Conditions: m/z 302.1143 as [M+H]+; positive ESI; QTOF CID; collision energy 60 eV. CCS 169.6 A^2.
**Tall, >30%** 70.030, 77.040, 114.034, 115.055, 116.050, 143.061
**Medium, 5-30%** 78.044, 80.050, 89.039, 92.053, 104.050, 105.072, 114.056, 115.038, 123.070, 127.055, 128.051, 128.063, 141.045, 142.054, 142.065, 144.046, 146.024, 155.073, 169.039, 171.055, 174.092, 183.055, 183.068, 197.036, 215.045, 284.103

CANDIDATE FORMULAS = C7H17ClFN7O3 (+1.6 ppm), C15H15N3O4 (+2.5 ppm), C9H17F2N3O6 (-5.0 ppm); 38 CHNOPSFCl formulas within 10 ppm
FORMULA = C15H15N3O4
FRAGMENTS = 197.036 C11H5N2O2+, 171.055 C10H7N2O+, 143.061 C9H7N2+, 142.054 C9H6N2+, 141.045 C9H5N2+, 114.056 C5H8NO2+, 77.040 C6H5+, 70.030 C3H4NO+
DIAGNOSTIC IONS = 77.040 = phenyl
RDBE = 10
GROUPS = carboxylic acid; amide; benzene ring; morpholine; pyrazole
NAME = 5-(morpholine-4-carbonyl)-1-phenyl-1H-pyrazole-3-carboxylic acid
SMILES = O=C(O)c1cc(C(=O)N2CCOCC2)n(-c2ccccc2)n1
